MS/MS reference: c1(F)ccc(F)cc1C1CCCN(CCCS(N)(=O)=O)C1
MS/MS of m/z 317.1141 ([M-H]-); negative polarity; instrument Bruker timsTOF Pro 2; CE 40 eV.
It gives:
strong (>30%): 79.982 [H2NO2S-]
medium (5-30%): 78.973 [HNO2S-] 147.062 [C10H8F-]
weak (<5%): 137.040 147.058 147.066 317.110
Collision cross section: 177.2
